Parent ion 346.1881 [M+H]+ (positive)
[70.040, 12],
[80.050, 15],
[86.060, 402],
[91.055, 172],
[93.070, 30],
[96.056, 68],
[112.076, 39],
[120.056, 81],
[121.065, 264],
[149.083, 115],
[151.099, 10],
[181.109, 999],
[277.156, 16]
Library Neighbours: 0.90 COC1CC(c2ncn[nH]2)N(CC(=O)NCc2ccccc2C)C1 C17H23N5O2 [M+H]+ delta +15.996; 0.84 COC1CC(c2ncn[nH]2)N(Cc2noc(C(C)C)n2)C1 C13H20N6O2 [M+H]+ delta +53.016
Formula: C17H23N5O3
Fragments: 181.109 C8H13N4O+, 121.065 C8H9O+, 86.060 C4H8NO+
Diagnostic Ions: 91.055 = benzyl/tropylium
Smiles: COc1ccccc1CNC(=O)CN1CC(OC)CC1c1ncn[nH]1
Instrument: Bruker timsTOF Pro 2
Collision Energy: 40 eV
Ccs: 183.4
